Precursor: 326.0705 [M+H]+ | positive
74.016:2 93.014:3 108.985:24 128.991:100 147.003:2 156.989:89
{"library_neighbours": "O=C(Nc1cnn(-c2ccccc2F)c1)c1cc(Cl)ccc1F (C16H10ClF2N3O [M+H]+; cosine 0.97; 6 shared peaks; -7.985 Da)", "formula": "C14H13ClFN3O3", "fragments": "128.991 C6H3ClF+", "groups": "amide, benzene ring, pyrazole, aryl fluoride, aryl chloride", "smiles": "O=C(NC1COCC1Oc1cn[nH]c1)c1cccc(F)c1Cl", "name": "2-chloro-3-fluoro-N-[(3S,4S)-4-(1H-pyrazol-4-yloxy)oxolan-3-yl]benzamide", "instrument": "Bruker timsTOF Pro 2", "collision_energy": "60 eV", "ccs": "165.4"}
